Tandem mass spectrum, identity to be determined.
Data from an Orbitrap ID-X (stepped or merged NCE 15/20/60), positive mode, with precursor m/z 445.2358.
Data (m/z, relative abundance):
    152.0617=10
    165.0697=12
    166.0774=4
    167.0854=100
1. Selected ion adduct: [M+H]+
2. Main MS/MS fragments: 167.0854 C13H11+, 166.0774 C13H10+, 165.0697 C13H9+
3. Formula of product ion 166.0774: C13H10+
4. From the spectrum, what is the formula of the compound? C25H28N6O2
5. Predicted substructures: tertiary amine; benzene ring; piperazine; imidazole; pyrimidine
6. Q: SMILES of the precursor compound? Cn1c(=O)c2[nH]c(CN3CCN(C(c4ccccc4)c4ccccc4)CC3)nc2n(C)c1=O
